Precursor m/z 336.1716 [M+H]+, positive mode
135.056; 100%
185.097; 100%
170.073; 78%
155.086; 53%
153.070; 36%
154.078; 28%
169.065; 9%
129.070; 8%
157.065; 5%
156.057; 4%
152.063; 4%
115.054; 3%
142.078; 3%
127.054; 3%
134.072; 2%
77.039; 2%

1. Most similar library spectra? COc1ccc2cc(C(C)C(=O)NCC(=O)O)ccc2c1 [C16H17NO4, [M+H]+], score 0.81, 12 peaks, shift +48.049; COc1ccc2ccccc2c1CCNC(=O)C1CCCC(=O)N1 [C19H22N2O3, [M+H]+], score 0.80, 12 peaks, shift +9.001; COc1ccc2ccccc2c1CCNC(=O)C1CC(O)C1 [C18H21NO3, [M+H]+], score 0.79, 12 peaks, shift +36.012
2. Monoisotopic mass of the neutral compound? 335.1634
3. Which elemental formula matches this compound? C20H21N3O2
4. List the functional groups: amide; methoxy; benzene ring; pyrazole
5. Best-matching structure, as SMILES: COc1ccc2ccccc2c1CCNC(=O)c1cc2n(n1)CCC2
6. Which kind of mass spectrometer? Bruker timsTOF Pro 2
7. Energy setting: 40 eV
8. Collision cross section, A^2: 179.4
